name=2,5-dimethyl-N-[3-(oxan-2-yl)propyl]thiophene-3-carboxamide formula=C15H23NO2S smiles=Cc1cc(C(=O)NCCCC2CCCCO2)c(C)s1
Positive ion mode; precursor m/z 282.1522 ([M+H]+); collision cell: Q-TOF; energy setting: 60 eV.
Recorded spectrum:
strong (>30%): 77.039 111.027 [C6H7S+] 139.022 [C7H7OS+]
medium (5-30%): 70.996 78.047 [C6H6+] 85.011
weak (<5%): 67.055 [C5H7+] 82.995
